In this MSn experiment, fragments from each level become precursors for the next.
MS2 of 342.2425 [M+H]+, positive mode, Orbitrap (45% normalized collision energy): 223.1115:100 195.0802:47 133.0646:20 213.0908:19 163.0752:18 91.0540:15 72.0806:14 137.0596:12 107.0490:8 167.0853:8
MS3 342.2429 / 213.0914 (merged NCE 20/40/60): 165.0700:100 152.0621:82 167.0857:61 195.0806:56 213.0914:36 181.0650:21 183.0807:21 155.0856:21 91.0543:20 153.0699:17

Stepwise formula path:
C22H32NO2+, minus C8H19N gives C14H13O2+
FORMULA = C22H31NO2
SMILES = CC(C)N(CCC(c1ccccc1)c1cc(CO)ccc1O)C(C)C
NAME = Desfesoterodine
